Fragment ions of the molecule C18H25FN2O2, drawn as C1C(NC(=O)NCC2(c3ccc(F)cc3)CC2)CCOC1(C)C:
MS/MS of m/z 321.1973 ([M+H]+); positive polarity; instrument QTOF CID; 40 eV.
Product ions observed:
67.055(8)|69.070(16)|74.060(34)|95.086(39)|109.045(34)|124.056(11)|
137.064(6)|149.077(33)|158.072(6)|166.103(100)|201.078(31)
